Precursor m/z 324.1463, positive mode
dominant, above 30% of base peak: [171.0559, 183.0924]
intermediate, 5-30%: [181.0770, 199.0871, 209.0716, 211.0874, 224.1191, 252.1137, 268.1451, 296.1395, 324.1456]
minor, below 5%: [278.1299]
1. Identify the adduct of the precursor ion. [M+H]+
2. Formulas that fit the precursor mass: C12H20F3N5S (-0.4 ppm), C17H17N5O2 (+2.5 ppm), C8H20F3N5O5 (-8.1 ppm); 35 CHNOPSFCl formulas within 10 ppm
3. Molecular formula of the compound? C17H17N5O2
4. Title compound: rac-N-[(1R,2R)-2-hydroxycyclobutyl]-5-methyl-1-(quinolin-5-yl)-1H-1,2,3-triazole-4-carboxamide
5. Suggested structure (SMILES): Cc1c(C(=O)NC2CCC2O)nnn1-c1cccc2ncccc12
6. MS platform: Bruker timsTOF Pro 2
7. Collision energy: 20 eV
8. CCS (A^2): 190.2
